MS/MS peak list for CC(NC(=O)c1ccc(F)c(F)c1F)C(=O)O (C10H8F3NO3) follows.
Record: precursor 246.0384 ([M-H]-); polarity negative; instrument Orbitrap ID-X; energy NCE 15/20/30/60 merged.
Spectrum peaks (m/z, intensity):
- abundant [over 30%]: 182.0416; 167.0184; 138.0156; 131.0111; 113.0207; 111.0049; 93.0143
- less abundant [5 to 30%]: 246.0375; 226.0314; 198.0366; 155.0310; 154.0468; 114.0194; 41.9982
- low abundance [up to 5%]: 141.0155; 129.0156; 90.9986; 73.0080; 71.0136; 41.0030
